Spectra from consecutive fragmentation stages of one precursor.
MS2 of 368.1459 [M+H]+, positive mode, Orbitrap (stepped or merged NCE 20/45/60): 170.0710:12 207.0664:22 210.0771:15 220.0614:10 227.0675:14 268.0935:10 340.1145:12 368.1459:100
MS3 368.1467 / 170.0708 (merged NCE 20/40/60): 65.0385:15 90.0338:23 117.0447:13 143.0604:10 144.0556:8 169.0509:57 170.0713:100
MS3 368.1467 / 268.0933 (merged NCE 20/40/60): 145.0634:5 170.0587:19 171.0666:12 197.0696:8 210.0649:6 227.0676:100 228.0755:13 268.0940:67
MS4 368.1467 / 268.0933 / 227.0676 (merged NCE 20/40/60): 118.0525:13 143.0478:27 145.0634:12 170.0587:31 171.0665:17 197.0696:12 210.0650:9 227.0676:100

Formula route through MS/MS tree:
C17H18N7O3+, minus C5H8O2 gives C12H10N7O+, minus C2H3N gives C10H7N6O+
So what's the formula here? C17H17N7O3. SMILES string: c12nonc1nc(N(CC)c1ccccc1)c1nnc(CC(=O)OCC)n12.
